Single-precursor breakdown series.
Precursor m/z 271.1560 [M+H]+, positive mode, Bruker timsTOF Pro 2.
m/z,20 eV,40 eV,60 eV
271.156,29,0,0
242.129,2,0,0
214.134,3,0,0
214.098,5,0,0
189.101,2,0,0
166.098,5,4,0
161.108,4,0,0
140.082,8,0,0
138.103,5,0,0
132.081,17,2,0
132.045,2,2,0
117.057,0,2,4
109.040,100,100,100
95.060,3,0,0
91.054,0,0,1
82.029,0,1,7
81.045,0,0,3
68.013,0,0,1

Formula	C15H18N4O
Smiles	N1(C)CCN(C(=O)c2cnn(C)c2)c2ccccc2C1
